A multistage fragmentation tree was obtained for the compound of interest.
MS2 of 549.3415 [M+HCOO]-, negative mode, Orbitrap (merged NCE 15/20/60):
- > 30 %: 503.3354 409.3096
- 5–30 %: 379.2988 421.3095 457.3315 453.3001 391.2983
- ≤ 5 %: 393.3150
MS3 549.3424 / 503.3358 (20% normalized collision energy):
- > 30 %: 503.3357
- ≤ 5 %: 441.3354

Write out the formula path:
C31H49O8-, minus CH2O2 gives C30H47O6-
{"formula": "C30H48O6", "smiles": "CC1(C)CCC2(C(=O)O)CCC3(C)C(=CCC4C5(C)CC(O)C(O)C(C)(CO)C5CCC43C)C2C1O", "name": "arjungenin"}
